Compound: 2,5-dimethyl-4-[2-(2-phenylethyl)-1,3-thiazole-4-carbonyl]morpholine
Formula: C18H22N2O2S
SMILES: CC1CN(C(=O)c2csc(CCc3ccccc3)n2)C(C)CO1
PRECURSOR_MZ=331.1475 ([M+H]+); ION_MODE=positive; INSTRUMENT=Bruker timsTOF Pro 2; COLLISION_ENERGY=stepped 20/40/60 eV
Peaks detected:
# Dominant (> 30 %)
216.0484 [C12H10NOS+]	331.1479 [C18H23N2O2S+]
# Intermediate (5–30 %)
91.0543 [C7H7+]	147.0269	162.0379	273.1062 [C15H17N2OS+]
Collision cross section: 175.9
